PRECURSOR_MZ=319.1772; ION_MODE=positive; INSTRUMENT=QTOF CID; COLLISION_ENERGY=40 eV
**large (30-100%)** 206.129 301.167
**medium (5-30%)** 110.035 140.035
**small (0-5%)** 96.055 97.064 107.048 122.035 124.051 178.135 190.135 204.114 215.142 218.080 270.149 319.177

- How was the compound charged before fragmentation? [M+H]+
- What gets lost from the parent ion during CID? H2O (water) to 301.167
- Formula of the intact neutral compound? C16H22N4O3
- Translate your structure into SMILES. COCc1cc(C(=O)Nc2cc(CC3CCCCC3)n[nH]2)no1
